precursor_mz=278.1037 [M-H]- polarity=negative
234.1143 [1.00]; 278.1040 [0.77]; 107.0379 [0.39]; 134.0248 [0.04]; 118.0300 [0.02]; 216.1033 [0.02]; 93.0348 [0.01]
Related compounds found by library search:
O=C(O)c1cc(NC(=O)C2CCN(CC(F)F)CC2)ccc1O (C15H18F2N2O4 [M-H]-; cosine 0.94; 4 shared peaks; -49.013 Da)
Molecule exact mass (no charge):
279.1107
Formula:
C14H17NO5
What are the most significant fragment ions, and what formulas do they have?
234.1143 C13H16NO3-; 134.0248 C7H4NO2-; 107.0379 C6H5NO-
Which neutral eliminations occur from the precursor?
CO2 (carbon dioxide) to 234.1143
Report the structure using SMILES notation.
O=C(CCC1CCCO1)Nc1ccc(O)c(C(=O)O)c1
Annotated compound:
2-hydroxy-5-[3-(oxolan-2-yl)propanamido]benzoic acid
MS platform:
Bruker timsTOF Pro 2
CE:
stepped 20/40/60 eV
CCS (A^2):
164.2
